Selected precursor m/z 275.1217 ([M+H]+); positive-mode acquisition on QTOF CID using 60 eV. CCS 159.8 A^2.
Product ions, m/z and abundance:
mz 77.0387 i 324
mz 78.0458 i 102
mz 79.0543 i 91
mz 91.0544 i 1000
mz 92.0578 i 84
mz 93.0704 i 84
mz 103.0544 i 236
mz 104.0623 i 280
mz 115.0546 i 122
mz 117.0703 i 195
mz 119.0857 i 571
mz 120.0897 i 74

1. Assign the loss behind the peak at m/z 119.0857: C6H8N2OS
2. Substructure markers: 91.0544 = benzyl/tropylium, 77.0387 = phenyl
3. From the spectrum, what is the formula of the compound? C15H18N2OS
4. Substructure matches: thioether, benzene ring
5. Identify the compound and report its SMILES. Cc1ccc(C)c(CSCc2nnc(C3CC3)o2)c1
